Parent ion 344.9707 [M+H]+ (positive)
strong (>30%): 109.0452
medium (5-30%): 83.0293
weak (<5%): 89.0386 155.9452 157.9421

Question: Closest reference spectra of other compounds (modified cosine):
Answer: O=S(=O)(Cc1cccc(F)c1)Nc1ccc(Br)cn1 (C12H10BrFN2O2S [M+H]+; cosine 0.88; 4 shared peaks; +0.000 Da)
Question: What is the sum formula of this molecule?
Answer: C12H10BrFN2O2S
Question: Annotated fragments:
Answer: 109.0452 C7H6F+
Question: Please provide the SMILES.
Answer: O=S(=O)(Cc1cccc(F)c1)Nc1ncccc1Br
Question: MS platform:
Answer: Bruker timsTOF Pro 2
Question: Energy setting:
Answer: 60 eV
Question: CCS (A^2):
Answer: 155.9
